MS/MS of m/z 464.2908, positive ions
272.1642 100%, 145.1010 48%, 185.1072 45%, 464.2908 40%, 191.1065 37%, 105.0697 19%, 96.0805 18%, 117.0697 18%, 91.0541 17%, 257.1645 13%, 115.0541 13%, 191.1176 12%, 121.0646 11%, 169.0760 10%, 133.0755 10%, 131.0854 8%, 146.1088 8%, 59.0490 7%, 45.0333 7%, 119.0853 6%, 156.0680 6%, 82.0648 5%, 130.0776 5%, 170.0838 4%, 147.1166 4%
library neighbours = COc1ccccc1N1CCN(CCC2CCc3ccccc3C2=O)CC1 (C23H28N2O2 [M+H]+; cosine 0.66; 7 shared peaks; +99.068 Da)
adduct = [M+H]+
neutral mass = 463.2835
candidate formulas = C28H37N3O3 (+0.1 ppm), C24H41F3NO2P (+1.8 ppm), C20H41F4N3O2S (-4.4 ppm); 38 CHNOPSFCl formulas within 5 ppm
formula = C28H37N3O3
fragments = 272.1642 C17H22NO2+, 185.1072 C12H13N2+, 145.1010 C11H13+
smiles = CCOCCn1c(C2CCN(CCc3ccc(C(C)(C)C(=O)O)cc3)CC2)nc2ccccc21
name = Bilastine
instrument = Orbitrap ID-X, MSn scans merged into one pseudo-MS2
collision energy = merged NCE 15/20/40/60
